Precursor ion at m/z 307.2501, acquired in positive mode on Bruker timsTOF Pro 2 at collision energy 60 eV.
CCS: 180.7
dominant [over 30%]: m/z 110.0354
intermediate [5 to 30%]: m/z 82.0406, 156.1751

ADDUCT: [M+H]+
FORMULA: C17H30N4O
FRAGMENTS: 156.1751 C10H22N+; 110.0354 C4H4N3O+; 82.0406 C3H4N3+
GROUPS: urea, pyrazole
SMILES: CCC1(CC)CCCN(C(=O)Nc2ccn(C(C)C)n2)CC1
